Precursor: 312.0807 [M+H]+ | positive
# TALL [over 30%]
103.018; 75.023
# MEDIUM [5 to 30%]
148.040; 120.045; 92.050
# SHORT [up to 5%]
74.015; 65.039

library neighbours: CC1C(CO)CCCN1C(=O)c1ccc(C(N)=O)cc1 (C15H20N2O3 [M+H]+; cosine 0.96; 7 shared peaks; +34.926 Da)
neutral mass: 311.0728
formula: C16H13N3O2S
fragments: 148.040 C8H6NO2+; 103.018 C7H3O+; 75.023 C6H3+
smiles: Cc1ccc2nc(NC(=O)c3ccc(C(N)=O)cc3)sc2c1
instrument: Bruker timsTOF Pro 2
collision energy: 60 eV
ccs: 177.0
